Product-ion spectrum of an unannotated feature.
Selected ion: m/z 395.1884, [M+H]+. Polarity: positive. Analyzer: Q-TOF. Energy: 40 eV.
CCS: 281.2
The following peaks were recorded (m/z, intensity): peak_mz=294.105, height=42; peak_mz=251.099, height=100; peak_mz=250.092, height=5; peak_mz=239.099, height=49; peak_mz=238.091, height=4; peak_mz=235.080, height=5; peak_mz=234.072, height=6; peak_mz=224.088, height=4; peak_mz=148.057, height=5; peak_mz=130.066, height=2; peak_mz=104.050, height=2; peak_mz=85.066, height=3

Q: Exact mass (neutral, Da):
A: 394.1805
Q: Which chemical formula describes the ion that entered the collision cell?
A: C22H24FN4O2+
Q: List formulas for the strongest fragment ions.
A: 294.105 C17H13FN3O+, 251.099 C16H12FN2+, 250.092 C16H11FN2+, 239.099 C15H12FN2+, 238.091 C15H11FN2+, 235.080 C16H10FN+, 234.072 C16H9FN+, 85.066 C5H9O+
Q: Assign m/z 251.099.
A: C16H12FN2+
Q: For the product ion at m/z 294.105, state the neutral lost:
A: C5H11NO
Q: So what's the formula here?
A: C22H23FN4O2
Q: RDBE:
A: 13
Q: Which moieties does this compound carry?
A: urea; benzene ring; pyrazole; aryl fluoride
Q: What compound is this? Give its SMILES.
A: O=C(NCc1cn(-c2ccccc2)nc1-c1ccc(F)cc1)NC1CCCOC1
Q: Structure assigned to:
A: 3-{[3-(4-fluorophenyl)-1-phenyl-1H-pyrazol-4-yl]methyl}-1-(oxan-3-yl)urea
